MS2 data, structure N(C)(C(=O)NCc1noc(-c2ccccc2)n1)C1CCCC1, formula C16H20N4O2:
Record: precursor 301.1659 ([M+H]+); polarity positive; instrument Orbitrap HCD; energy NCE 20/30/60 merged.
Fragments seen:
41.0385 5 C3H5+
55.0541 9 C4H7+
58.0286 55 C2H4NO+
69.0696 48 C5H9+
126.0911 100 C7H12NO+
169.1083 8 C7H13N4O+
